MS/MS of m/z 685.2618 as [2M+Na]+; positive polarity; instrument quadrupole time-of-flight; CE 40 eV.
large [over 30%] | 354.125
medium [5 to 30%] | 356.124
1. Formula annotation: C17H21N3O2S
